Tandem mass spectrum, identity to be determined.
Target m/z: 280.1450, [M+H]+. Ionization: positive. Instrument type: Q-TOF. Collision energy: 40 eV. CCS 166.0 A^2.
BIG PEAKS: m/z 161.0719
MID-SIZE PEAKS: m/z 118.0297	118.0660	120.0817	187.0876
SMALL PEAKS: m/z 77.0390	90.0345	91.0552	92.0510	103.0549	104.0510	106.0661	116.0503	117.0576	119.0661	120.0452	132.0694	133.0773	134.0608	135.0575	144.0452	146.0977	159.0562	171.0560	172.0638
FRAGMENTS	187.0876 C11H11N2O+, 172.0638 C10H8N2O+, 161.0719 C9H9N2O+, 159.0562 C9H7N2O+, 120.0817 C8H10N+, 118.0660 C8H8N+, 118.0297 C7H4NO+, 106.0661 C7H8N+
DIAGNOSTIC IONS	77.0390 = phenyl
FORMULA	C17H17N3O
RDBE	11
SMILES	c1ccc(N2CCN(c3nccc4occc34)CC2)cc1
